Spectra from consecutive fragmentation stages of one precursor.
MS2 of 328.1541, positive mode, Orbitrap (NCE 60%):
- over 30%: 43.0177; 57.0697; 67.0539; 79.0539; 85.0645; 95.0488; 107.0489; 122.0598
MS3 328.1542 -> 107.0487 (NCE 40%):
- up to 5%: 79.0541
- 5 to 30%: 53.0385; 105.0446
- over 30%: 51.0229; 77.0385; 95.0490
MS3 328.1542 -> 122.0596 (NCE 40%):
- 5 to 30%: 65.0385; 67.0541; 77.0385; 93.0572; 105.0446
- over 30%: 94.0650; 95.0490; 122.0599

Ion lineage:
C19H22NO4+ -(C12H15NO3)-> C7H7O+
C19H22NO4+ -(C12H14O3)-> C7H8NO+
{"adduct": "[M+H]+", "formula": "C19H21NO4", "smiles": "O=C(COc1ccccc1)Nc1cccc(OCC2CCCO2)c1"}
